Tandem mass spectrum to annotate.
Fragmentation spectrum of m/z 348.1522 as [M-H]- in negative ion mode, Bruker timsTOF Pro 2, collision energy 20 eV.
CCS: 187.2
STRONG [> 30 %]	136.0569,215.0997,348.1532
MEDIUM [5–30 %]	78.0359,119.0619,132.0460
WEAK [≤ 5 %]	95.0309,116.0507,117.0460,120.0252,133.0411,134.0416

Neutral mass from [M-H]-: 348.1522 + 1.0073 = 349.1595 Da.
How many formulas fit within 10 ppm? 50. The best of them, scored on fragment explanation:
C21H20FN3O +1.2 ppm, 99%
C14H28N3O3PS +1.7 ppm, 98%
C18H21F2N3O2 -2.0 ppm, 99%
C11H18F3N9O +2.4 ppm, 100%
C16H23N5O2S +6.4 ppm, 87%
Fragment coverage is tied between C21H20FN3O and C11H18F3N9O; the assignment is C21H20FN3O (+1.2 ppm, RDBE 13).
Main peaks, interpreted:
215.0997 C13H12FN2-, loss of C8H7NO
136.0569 C8H7FN-, loss of C13H12N2O
132.0460 C8H6NO-, loss of C13H13FN2
119.0619 C7H7N2-, loss of C14H12FNO
95.0309 C6H4F-, loss of C15H15N3O
Fragment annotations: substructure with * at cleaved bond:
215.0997 *N(C)C(c1ccc(F)cc1)c1cccnc1
136.0569 *C(c1ccc(F)cc1)N(*)C
132.0460 *C(=O)Nc1ccccc1C
119.0619 *C(c1cccnc1)N(*)C
Structure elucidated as O=C(Nc1ccccc1C)N(C)C(c1ccc(F)cc1)c1cccnc1; its formula is C21H20FN3O.
